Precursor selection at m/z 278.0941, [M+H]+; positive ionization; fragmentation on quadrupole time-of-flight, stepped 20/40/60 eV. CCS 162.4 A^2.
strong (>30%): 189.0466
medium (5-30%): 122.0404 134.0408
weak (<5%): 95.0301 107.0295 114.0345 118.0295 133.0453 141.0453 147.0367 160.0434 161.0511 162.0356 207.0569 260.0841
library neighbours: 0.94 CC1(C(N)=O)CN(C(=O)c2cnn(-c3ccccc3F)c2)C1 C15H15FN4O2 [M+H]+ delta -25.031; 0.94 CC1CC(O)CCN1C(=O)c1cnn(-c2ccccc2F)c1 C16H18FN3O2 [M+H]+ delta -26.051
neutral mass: 277.0863
candidate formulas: C8H15F4N3OS (-1.3 ppm), C13H12FN3O3 (+2.0 ppm), C16H11N3O2 (+6.1 ppm), C6H17F2N5OS2 (+9.3 ppm); 33 CHNOPSFCl formulas within 10 ppm
formula: C13H12FN3O3
groups: carboxylic acid, amide, benzene ring, pyrazole, aryl fluoride
smiles: O=C(O)CCNC(=O)c1cnn(-c2ccccc2F)c1
